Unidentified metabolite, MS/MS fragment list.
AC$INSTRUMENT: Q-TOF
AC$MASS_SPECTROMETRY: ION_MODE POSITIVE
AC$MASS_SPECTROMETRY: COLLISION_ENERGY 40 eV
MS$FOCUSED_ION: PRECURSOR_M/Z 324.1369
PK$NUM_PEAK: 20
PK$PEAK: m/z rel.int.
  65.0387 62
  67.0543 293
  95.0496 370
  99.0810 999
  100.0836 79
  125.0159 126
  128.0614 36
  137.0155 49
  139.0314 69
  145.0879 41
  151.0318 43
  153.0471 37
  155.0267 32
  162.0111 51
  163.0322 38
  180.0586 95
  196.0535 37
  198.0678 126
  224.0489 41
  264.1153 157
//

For [M+H]+ the neutral molecule weighs 324.1369 - 1.0073 = 323.1296.
Formula: C17H22ClNO3, +2.5 ppm, RDBE 7 (one of 40 candidates at 10 ppm).
Assign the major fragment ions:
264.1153 C15H19ClNO+, loss of C2H4O2
198.0678 C10H13ClNO+, loss of C7H10O2
180.0586 C10H11ClN+, loss of C7H12O3
125.0159 C7H6Cl+, loss of C10H17NO3; chlorobenzyl
99.0810 C6H11O+, loss of C11H12ClNO2
95.0496 C6H7O+, loss of C11H16ClNO2
67.0543 C5H7+, loss of C12H16ClNO3
Assign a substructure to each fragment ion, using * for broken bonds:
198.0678 *N1CCOC(c2cccc(Cl)c2)C1
125.0159 *C(*)c1cccc(Cl)c1
99.0810 *C1(COC)CCC1
95.0496 *CC1(C(*)=O)CCC1
Our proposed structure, C1CN(C(=O)C2(COC)CCC2)CC(c2cccc(Cl)c2)O1, matches the formula C17H22ClNO3.
